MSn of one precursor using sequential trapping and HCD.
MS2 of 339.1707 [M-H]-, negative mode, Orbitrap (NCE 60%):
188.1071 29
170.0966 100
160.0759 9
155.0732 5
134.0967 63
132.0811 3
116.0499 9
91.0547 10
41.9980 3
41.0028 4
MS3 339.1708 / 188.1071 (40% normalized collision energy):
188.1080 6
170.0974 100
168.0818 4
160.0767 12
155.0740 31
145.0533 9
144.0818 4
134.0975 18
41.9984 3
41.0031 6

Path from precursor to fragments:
C20H23N2O3-, minus C8H9NO2 gives C12H14NO-
Formula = C20H24N2O3
Smiles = CCc1cccc(C)c1NC(=O)CC(NCc1ccccc1)C(=O)O
